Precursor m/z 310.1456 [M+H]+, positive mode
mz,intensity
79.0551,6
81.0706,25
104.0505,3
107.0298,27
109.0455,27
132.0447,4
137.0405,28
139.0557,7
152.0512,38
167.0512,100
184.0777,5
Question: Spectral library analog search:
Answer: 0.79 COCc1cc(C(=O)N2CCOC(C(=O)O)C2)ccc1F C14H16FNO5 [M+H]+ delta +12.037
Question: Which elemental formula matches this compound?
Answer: C16H20FNO4
Question: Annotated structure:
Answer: COCc1cc(C(=O)NC2CCC(C(=O)O)CC2)ccc1F
Question: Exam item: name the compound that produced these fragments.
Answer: 4-[4-fluoro-3-(methoxymethyl)benzamido]cyclohexane-1-carboxylic acid
Question: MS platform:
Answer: Bruker timsTOF Pro 2
Question: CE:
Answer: 40 eV
Question: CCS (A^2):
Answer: 177.3
